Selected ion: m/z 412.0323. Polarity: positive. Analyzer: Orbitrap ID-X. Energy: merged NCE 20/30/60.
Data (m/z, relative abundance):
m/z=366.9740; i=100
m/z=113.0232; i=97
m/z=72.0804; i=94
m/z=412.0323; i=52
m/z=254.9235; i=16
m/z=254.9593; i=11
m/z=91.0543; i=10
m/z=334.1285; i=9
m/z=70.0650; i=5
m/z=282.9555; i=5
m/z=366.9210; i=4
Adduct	[M+H]+
Fragments	366.9740 C14H12BrN2O3S+; 113.0232 C5H5O3+; 72.0804 C4H10N+
Neutral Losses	C2H7N (dimethylamine or ethylamine) to 366.9740
Formula	C16H18BrN3O3S
Smiles	CN(C)CCN(C(=O)C1=COCCO1)c1nc2ccc(Br)cc2s1
